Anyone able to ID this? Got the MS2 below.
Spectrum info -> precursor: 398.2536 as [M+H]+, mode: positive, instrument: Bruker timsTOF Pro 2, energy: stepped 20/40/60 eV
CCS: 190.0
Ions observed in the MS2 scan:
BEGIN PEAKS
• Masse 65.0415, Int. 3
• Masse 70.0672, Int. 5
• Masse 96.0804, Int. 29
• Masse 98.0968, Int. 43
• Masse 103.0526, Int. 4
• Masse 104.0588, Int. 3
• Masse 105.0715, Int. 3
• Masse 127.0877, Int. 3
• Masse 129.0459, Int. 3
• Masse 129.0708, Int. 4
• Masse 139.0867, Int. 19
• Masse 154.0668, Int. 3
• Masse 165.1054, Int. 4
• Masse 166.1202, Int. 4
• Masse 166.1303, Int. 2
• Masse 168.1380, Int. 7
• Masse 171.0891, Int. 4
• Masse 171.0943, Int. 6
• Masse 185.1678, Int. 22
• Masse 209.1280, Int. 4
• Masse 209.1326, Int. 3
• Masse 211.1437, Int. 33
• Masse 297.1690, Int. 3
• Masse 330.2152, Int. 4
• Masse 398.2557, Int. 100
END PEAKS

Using [M+H]+, the arithmetic 398.2536 - 1.0073 gives 397.2463 Da for M.
Filtering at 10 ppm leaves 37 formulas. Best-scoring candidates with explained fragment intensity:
C22H31N5O2 -3.7 ppm, 93%
C17H31N7O4 +6.5 ppm, 93%
C19H32FN5O3 -6.5 ppm, 94%
C15H33F2N7OS +7.0 ppm, 92%
C18H32FN7S +9.9 ppm, 91%
While C22H31N5O2 and C19H32FN5O3 explain an equal share of the peaks, the assignment goes to C22H31N5O2 (-3.7 ppm, RDBE 10).
Main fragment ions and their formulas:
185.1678 C10H21N2O+, loss of C12H11N3O
171.0943 C11H11N2+, loss of C11H21N3O2
165.1054 C9H13N2O+, loss of C13H19N3O
139.0867 C7H11N2O+, loss of C15H21N3O
98.0968 C6H12N+, loss of C16H20N4O2
96.0804 C6H10N+, loss of C16H22N4O2
70.0672 C4H8N+, loss of C18H24N4O2
Structural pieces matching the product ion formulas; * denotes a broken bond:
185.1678 *NC1CCN(CC2CCOC2)CC1
171.0943 *Cc1cccc(Cn2cccn2)c1
165.1054 *Cc1cccc(CNC(=O)N*)c1
139.0867 *CN1CCC(NC(*)=O)CC1
The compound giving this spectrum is 1-{1-[(oxolan-3-yl)methyl]piperidin-4-yl}-3-({3-[(1H-pyrazol-1-yl)methyl]phenyl}methyl)urea, C22H31N5O2, SMILES C1CN(CC2CCOC2)CCC1NC(=O)NCc1cccc(Cn2cccn2)c1.
